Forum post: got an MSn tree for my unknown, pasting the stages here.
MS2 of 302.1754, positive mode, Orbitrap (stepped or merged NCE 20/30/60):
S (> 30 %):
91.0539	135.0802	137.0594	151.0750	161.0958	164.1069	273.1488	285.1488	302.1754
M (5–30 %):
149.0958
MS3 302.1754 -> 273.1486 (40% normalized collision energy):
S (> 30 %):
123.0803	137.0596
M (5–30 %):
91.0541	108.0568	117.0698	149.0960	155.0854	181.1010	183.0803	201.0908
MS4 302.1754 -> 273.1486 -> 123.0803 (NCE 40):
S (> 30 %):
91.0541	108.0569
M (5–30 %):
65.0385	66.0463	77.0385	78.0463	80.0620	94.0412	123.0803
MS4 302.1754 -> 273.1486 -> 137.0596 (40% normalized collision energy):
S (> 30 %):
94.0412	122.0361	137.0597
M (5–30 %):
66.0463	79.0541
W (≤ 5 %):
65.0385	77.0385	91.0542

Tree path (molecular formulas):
C18H24NO3+ -(CH3N)-> C17H21O3+ -(C9H10O2)-> C8H11O+
C18H24NO3+ -(CH3N)-> C17H21O3+ -(C9H12O)-> C8H9O2+
Precursor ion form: [M+H]+. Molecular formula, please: C18H23NO3. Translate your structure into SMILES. COC1=CCC2=C(CCNC2Cc2ccc(O)c(OC)c2)C1.
